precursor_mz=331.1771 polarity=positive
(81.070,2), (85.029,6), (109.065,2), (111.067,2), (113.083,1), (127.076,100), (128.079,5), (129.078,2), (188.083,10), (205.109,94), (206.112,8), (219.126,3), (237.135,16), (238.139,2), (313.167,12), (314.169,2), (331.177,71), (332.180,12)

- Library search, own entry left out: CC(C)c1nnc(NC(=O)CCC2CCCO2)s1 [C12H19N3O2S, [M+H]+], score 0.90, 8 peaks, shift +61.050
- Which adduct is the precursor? [M+H]+
- Candidate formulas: C10H22N10OS (-0.2 ppm), C17H22N4O3 (+1.9 ppm), C15H19FN8 (-5.6 ppm), C17H22F4N2 (-6.3 ppm), C12H28FN2O5P (-6.6 ppm); 38 CHNOPSFCl formulas within 10 ppm
- Suggest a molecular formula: C17H22N4O3
- Note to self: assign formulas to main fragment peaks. 237.135 C11H17N4O2+; 205.109 C10H13N4O+; 127.076 C7H11O2+
- Substructure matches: amide; benzene ring
- Which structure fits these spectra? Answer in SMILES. O=C(CCC1CCCO1)NCc1nc(COc2ccccc2)n[nH]1
- Instrument: Bruker timsTOF Pro 2
- Energy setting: 20 eV
- CCS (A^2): 186.5
